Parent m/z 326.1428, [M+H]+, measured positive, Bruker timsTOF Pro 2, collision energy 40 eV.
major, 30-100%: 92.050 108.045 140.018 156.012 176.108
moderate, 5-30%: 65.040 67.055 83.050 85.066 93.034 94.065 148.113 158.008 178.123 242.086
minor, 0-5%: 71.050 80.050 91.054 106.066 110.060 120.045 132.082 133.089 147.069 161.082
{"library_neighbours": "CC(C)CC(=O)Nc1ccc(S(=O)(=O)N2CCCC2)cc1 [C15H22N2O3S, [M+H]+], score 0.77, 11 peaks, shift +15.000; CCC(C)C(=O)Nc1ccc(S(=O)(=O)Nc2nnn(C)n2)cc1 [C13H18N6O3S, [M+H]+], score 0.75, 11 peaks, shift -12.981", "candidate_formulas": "C16H23NO4S (+2.3 ppm), C9H18ClF2N9 (+4.1 ppm), C17H16FN5O (+5.0 ppm); 38 CHNOPSFCl formulas within 10 ppm", "formula": "C16H23NO4S", "fragments": "176.108 C11H14NO+, 156.012 C6H6NO2S+, 140.018 C6H6NOS+, 94.065 C6H8N+, 92.050 C6H6N+", "smiles": "CCC(C)C(=O)Nc1ccc(S(=O)(=O)CC2CCCO2)cc1"}
